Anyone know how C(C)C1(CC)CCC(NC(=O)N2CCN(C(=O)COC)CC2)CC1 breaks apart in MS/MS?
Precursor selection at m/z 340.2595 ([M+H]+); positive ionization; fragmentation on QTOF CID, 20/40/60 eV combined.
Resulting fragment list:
Mass	Int.	label
340.259	0.06	C18H34N3O3+
202.119	0.05	C8H16N3O3+
185.093	0.05	C8H13N2O3+
159.114	1.00	C7H15N2O2+
142.087	0.02	C7H12NO2+
127.087	0.02	C6H11N2O+
125.072	0.12	C6H9N2O+
116.071	0.12	C5H10NO2+
99.092	0.12	C5H11N2+
87.092	0.04	C4H11N2+
85.076	0.02	C4H9N2+
83.086	0.02	C6H11+
70.065	0.03	C4H8N+
Ion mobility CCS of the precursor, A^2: 187.8
